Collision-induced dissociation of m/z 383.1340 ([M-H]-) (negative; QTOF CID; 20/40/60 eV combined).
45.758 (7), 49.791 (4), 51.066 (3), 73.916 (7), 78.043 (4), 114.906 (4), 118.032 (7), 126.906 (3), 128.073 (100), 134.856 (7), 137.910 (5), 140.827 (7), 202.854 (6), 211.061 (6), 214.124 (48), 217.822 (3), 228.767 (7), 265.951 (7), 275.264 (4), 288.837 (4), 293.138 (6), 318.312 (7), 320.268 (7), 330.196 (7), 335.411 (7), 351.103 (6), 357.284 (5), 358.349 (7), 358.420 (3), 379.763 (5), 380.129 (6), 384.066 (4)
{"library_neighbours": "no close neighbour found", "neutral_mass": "384.1409", "candidate_formulas": "C19H23ClF2N2O2 (-0.9 ppm), C17H19F3N4O3 (+0.9 ppm), C14H24Cl2F2N6 (+1.4 ppm), C15H18F6N4O (+7.3 ppm), C9H20F4N6O6 (+8.4 ppm); 118 CHNOPSFCl formulas within 10 ppm", "formula": "C17H19F3N4O3", "precursor_ion": "C17H18F3N4O3-", "smiles": "n1c(COC)nc2n1CC(NC(=O)c1cccc(OCC(F)(F)F)c1)CC2"}
